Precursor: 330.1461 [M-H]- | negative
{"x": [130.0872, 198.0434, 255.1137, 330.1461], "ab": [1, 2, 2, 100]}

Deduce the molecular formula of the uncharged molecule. C17H21N3O4. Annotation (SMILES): O=C(NC)C(CC(C)C)NC(=O)c1ccc(-c2ccco2)[nH]c1=O. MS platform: Orbitrap ID-X. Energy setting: 20% (normalized).
